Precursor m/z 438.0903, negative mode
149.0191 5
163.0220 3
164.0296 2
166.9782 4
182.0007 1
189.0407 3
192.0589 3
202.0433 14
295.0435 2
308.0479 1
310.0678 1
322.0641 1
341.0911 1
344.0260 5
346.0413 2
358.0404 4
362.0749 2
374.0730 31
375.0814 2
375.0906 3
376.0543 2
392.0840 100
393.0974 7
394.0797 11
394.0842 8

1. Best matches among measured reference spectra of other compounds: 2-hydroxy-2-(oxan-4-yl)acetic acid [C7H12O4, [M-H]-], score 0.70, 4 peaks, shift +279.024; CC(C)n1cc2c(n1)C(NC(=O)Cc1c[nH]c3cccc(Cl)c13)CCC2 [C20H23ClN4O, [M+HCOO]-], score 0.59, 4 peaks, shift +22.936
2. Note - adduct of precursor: [M+HCOO]-
3. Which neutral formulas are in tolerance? C9H22ClFN7O3PS (+1.5 ppm), C18H20ClN3O3S (+1.8 ppm), C12H22ClF2N3O5S (-4.0 ppm), C10H21ClFN5O6S (+9.1 ppm), C14H15F4N5O2S (+9.8 ppm); 168 CHNOPSFCl formulas within 10 ppm
4. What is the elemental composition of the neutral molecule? C18H20ClN3O3S
5. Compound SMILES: COc1cc(CNc2cc(-c3cccs3)nn2CCO)cc(Cl)c1OC
6. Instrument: Bruker timsTOF Pro 2
7. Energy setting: 20/40/60 eV combined
8. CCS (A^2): 202.2
